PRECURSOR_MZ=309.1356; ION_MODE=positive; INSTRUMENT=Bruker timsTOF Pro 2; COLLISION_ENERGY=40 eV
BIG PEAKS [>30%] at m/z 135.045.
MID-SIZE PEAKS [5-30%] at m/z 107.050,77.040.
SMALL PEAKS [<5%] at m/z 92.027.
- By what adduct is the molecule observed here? [M+H]+
- Mass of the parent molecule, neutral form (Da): 308.1273
- What's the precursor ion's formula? C17H17N4O2+
- Note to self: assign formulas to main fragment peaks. 135.045 C8H7O2+; 107.050 C7H7O+; 77.040 C6H5+
- Which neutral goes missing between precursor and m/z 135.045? C9H10N4
- Which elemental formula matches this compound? C17H16N4O2
- Functional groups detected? amide; methoxy; benzene ring
- SMILES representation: COc1ccc(C(=O)Nc2ccccc2-c2nncn2C)cc1
- Structure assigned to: 4-methoxy-N-[2-(4-methyl-4H-1,2,4-triazol-3-yl)phenyl]benzamide
